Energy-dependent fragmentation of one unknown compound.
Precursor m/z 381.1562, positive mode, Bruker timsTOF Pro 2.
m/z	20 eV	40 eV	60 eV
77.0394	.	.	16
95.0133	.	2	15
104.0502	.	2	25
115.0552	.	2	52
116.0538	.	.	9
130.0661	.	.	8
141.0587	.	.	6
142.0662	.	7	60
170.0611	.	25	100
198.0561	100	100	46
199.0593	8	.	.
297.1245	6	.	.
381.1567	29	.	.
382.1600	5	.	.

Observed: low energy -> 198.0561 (C12H8NO2+) base peak; high energy -> 170.0611 (C11H8NO+) base peak.
- Adduct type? [M+H]+
- Annotate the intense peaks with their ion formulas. 198.0561 C12H8NO2+, 170.0611 C11H8NO+, 142.0662 C10H8N+, 95.0133 C5H3O2+, 77.0394 C6H5+
- What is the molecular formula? C20H20N4O4
- Top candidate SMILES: c1(Oc2ccccc2)ccc(C(=O)N2CC(OC)CC2c2nnc(C)o2)cn1
- Compound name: 5-[(2R,4R)-4-methoxy-2-(5-methyl-1,3,4-oxadiazol-2-yl)pyrrolidine-1-carbonyl]-2-phenoxypyridine
